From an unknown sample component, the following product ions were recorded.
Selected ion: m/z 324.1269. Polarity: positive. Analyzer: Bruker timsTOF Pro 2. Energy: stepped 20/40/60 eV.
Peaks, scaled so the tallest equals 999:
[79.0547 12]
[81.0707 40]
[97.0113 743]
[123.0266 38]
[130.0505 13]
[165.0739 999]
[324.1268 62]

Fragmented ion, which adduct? [M+H]+. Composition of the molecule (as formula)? C16H21NO4S. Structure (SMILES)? O=C(O)C1CN(C(=O)C2(c3cccs3)CCCCC2)CCO1.
